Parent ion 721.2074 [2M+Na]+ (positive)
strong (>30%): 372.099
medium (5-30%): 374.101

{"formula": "C16H19N3O4S", "fragments": "372.099 C16H19N3NaO4S+", "instrument": "Bruker timsTOF Pro 2", "collision_energy": "20/40/60 eV combined", "ccs": "275.5"}
